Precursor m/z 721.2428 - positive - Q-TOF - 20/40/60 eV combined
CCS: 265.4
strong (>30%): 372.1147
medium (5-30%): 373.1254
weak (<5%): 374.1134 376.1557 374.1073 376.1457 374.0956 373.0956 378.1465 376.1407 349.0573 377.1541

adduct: [2M+Na]+
formula: C17H20FN3O2S
